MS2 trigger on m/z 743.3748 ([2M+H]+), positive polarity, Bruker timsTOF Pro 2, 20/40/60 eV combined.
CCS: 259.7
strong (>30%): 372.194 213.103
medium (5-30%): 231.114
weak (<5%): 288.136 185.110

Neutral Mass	371.1845
Formula	C20H25N3O4
Precursor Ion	C40H51N6O8+
Fragments	372.194 C20H26N3O4+; 213.103 C13H13N2O+
Name	2-(1-{3-[(3,5-dimethyl-1H-pyrazol-1-yl)methyl]phenyl}-N-(oxan-4-yl)formamido)acetic acid
Smiles	Cc1cc(C)n(Cc2cccc(C(=O)N(CC(=O)O)C3CCOCC3)c2)n1
